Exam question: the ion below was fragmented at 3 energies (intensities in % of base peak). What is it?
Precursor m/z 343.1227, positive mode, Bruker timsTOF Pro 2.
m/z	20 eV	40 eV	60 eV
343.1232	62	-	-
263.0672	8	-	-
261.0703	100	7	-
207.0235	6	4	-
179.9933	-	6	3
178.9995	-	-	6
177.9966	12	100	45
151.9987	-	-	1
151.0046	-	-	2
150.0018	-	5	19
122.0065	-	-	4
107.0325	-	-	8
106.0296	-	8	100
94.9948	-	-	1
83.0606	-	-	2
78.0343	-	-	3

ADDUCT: [M+H]+
FRAGMENTS: 261.0703 C13H13N2O2S+, 177.9966 C8H4NO2S+, 150.0018 C7H4NOS+
FORMULA: C17H18N4O2S
SMILES: Cc1nccn1C1CCCN(C(=O)c2csc(-c3ccco3)n2)C1
